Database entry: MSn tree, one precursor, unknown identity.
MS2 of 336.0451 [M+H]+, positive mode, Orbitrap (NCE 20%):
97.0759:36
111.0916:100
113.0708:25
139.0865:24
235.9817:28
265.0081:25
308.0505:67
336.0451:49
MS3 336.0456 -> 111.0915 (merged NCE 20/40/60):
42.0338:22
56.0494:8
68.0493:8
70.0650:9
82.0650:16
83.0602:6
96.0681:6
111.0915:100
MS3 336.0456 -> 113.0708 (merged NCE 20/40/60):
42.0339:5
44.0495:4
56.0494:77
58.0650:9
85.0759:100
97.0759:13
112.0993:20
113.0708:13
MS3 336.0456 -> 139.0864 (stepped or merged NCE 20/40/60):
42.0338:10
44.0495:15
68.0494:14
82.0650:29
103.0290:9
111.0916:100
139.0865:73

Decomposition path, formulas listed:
C13H15BrN5O+ -(C7H4BrN3O)-> C6H11N2+
C13H15BrN5O+ -(C8H6BrN3)-> C5H9N2O+
C13H15BrN5O+ -(C6H4BrN3)-> C7H11N2O+
1. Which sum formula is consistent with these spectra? C13H14BrN5O
2. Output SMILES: N#Cc1cc(Br)cnc1N1CC(N2CCNC(=O)C2)C1
